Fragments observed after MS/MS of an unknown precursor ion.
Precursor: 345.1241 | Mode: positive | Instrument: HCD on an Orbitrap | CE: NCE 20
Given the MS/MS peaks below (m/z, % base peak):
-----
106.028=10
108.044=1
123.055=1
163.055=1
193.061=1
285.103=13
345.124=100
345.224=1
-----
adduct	[M+H]+
formula	C18H17FN2O4
smiles	C1C(Oc2ccccc2F)CN(C(=O)c2cccnc2)C1C(=O)OC
